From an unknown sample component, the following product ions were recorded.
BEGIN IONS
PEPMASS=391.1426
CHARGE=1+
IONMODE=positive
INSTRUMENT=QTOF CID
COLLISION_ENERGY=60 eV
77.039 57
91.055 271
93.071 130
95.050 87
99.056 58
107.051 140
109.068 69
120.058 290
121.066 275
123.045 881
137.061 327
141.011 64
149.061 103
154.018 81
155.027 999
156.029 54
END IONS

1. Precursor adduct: [M+H]+
2. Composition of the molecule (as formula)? C20H23ClN2O4
3. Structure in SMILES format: CCOc1ccc(Cl)cc1CCNC(=O)N1CCOc2cc(O)ccc2C1
4. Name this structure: N-[2-(5-chloro-2-ethoxyphenyl)ethyl]-8-hydroxy-2,3,4,5-tetrahydro-1,4-benzoxazepine-4-carboxamide
